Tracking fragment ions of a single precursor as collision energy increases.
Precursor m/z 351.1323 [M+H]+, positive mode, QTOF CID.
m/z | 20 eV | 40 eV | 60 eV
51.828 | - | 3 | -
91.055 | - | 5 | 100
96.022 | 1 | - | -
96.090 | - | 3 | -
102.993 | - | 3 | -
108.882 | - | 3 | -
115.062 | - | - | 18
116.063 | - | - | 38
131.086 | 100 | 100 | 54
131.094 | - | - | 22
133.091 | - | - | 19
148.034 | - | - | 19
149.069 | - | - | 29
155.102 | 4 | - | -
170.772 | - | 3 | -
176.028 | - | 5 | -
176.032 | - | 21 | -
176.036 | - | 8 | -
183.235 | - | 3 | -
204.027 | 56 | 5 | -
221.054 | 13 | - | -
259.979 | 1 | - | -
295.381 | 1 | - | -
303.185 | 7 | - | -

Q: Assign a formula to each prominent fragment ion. 221.054 C8H8F3N2O2+, 204.027 C8H5F3NO2+, 176.032 C7H5F3NO+, 149.069 C8H9N2O+, 116.063 C9H8+, 91.055 C7H7+
Neutral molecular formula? C18H17F3N2O2
Any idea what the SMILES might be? O=C(Cn1cc(C(F)(F)F)ccc1=O)NC1CCCc2ccccc21
